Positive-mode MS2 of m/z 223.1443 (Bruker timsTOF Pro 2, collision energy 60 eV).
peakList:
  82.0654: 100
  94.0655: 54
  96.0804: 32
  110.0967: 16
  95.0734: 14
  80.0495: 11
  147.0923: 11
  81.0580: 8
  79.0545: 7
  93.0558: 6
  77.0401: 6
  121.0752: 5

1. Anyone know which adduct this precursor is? [M+H-CH3OH]+
2. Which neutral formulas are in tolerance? C13H22N2O3 (+0.8 ppm), C11H24F2N2S (+1.6 ppm), C13H22F4 (-9.9 ppm); 8 CHNOPSFCl formulas within 10 ppm
3. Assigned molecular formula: C13H22N2O3
4. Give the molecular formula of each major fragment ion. 110.0967 C7H12N+; 96.0804 C6H10N+; 95.0734 C6H9N+; 94.0655 C6H8N+; 82.0654 C5H8N+
5. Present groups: methoxy, tertiary amine, piperidine
6. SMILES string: COCc1cc(CN2CCCC(C)(OC)C2)no1
